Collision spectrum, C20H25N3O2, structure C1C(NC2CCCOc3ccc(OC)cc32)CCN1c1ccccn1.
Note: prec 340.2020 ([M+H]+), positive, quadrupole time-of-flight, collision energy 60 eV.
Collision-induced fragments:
• 77.040 | 8%
• 91.055 | 40%
• 107.050 | 12%
• 109.065 | 5%
• 115.055 | 10%
• 117.071 | 10%
• 119.049 | 4%
• 121.065 | 100%
• 127.055 | 5%
• 131.050 | 4%
• 134.073 | 4%
• 137.060 | 9%
• 145.065 | 4%
• 146.073 | 5%
• 147.045 | 14%
• 147.092 | 9%
• 149.060 | 13%
• 149.097 | 7%
• 162.068 | 11%
• 177.091 | 4%
Collision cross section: 177.7
